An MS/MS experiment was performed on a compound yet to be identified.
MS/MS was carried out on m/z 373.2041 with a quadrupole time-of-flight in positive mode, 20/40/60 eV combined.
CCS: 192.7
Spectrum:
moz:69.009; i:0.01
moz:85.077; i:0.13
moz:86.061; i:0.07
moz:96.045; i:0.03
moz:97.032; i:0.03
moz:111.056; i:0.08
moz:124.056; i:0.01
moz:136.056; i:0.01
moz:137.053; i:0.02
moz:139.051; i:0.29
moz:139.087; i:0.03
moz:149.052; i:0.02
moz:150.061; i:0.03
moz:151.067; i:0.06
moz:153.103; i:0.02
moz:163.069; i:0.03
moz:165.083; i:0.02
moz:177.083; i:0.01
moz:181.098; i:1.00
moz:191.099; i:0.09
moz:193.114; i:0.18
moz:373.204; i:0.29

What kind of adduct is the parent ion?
[M+H]+
Suggest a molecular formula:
C20H25FN4O2
Functional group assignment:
amide, aniline nitrogen, benzene ring, aryl fluoride
Output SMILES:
CCCc1noc(CCCC(=O)N2CCN(C3CC3)c3ccc(F)cc32)n1
